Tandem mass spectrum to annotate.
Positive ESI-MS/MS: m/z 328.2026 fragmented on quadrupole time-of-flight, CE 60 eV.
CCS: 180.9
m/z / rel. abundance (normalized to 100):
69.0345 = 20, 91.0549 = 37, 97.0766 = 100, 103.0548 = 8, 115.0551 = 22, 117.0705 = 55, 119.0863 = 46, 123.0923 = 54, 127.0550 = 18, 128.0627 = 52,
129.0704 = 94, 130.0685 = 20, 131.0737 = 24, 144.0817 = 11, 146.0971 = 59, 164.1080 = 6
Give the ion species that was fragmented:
[M+H]+
Composition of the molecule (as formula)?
C19H25N3O2
Best-matching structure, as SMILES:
c1cccc2c1C(CO)N(C(=O)CC(C)n1nc(C)cc1C)CC2
